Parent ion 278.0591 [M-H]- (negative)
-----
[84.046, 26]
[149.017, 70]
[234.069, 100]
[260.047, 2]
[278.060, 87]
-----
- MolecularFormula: C14H14ClNO3
- Major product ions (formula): 234.069 C13H13ClNO-; 149.017 C9H6Cl-; 84.046 C4H6NO-
- Can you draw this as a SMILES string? O=C(O)C1CC1C(=O)NC1CCc2c(Cl)cccc21
- MS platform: Bruker timsTOF Pro 2
- Collision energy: 20 eV
- Collision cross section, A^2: 166.5
